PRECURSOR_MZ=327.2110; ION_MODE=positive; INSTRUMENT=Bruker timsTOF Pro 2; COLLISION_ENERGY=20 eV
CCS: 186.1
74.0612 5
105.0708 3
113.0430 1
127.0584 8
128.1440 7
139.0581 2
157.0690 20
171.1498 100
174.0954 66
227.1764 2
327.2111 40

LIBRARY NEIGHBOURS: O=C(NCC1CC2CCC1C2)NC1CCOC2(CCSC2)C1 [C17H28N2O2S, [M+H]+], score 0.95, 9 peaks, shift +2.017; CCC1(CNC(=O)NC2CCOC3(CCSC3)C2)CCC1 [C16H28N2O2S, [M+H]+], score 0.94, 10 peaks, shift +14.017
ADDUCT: [M+H]+
FORMULA: C17H30N2O2S
RDBE: 4
SMILES: C1CSCC12CC(NC(=O)NCCC1CCCCC1)CCO2
